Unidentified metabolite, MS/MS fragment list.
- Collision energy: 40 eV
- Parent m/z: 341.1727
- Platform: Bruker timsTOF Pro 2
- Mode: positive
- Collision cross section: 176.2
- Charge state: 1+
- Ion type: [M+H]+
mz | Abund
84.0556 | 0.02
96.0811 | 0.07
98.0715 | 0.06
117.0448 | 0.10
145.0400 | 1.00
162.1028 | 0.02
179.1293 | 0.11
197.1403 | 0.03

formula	C17H20N6O2
name	1-(1H-1,3-benzodiazole-4-carbonyl)-3-[(4-methyl-4H-1,2,4-triazol-3-yl)methyl]piperidin-3-ol
smiles	Cn1cnnc1CC1(O)CCCN(C(=O)c2cccc3[nH]cnc23)C1
